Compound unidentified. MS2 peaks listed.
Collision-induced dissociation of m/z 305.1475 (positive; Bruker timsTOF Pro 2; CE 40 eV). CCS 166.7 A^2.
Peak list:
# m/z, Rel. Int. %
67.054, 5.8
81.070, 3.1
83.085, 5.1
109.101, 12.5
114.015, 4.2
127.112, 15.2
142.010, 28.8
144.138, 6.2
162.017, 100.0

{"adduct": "[M+H]+", "neutral_mass": "304.1399", "precursor_ion": "C14H20F3N2O2+", "fragments": "162.017 C6H3F3NO+, 144.138 C8H18NO+, 142.010 C6H2F2NO+, 127.112 C8H15O+, 114.015 C5H2F2N+, 109.101 C8H13+, 83.085 C6H11+, 67.054 C5H7+", "formula": "C14H19F3N2O2", "rdbe": "5", "groups": "amide, trifluoromethyl", "smiles": "CCC1(CNC(=O)c2ccc(C(F)(F)F)[nH]2)CCOCC1"}
